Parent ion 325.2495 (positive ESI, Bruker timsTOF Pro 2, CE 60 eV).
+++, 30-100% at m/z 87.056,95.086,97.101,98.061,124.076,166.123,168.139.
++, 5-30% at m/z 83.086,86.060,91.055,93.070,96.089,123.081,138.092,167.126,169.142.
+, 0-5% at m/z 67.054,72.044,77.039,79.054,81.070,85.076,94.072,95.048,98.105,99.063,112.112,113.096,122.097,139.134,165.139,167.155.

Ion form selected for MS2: [M+H]+. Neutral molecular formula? C18H32N2O3. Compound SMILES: CC1CCC(O)(C(=O)NCCNC(=O)CC2CCCCC2)CC1.
